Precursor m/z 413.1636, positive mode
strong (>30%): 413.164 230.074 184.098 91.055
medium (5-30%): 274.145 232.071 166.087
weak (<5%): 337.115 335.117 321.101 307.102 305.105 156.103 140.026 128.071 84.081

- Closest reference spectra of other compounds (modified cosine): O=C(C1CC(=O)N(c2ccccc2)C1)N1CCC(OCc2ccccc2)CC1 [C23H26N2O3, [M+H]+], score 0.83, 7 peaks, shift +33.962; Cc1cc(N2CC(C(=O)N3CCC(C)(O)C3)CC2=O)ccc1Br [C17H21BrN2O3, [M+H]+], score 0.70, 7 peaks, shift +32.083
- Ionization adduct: [M+H]+
- State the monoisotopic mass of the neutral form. 412.1554
- Proposed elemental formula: C23H25ClN2O3
- What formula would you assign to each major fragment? 335.117 C17H20ClN2O3+; 305.105 C16H18ClN2O2+; 274.145 C16H20NO3+; 184.098 C9H14NO3+; 166.087 C9H12NO2+; 91.055 C7H7+; 84.081 C5H10N+
- Predicted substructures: amide, lactam, benzene ring, piperidine, aryl chloride
- What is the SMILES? O=C(C1CC(=O)N(c2cccc(Cl)c2)C1)N1CCC(OCc2ccccc2)CC1
- MS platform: Bruker timsTOF Pro 2
- Which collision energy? 20 eV
- CCS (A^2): 194.9
